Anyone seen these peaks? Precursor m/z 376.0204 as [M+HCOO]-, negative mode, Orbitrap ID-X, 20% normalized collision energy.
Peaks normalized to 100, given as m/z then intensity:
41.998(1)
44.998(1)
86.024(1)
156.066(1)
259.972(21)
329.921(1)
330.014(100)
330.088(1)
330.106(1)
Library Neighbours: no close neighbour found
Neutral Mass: 331.0219
Formula: C13H15BrFNO3
Fragments: 330.014 C13H14BrFNO3-; 259.972 C12H7BrNO-
Smiles: CC(O)(C(=O)NC1CC(O)C1)c1ccc(F)c(Br)c1
